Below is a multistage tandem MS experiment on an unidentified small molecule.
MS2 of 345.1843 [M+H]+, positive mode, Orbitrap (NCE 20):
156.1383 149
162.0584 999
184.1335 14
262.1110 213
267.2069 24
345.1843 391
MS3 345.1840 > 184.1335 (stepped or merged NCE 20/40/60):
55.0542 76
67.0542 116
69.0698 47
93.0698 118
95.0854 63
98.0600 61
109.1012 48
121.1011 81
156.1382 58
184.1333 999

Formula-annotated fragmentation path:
C16H29N2O4S+ -(C6H11NO2S)-> C10H18NO2+
Neutral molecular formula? C16H28N2O4S. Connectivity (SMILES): CS(=O)(=O)N1CCCCC1C(=O)N1CCC(C2CCOCC2)C1.
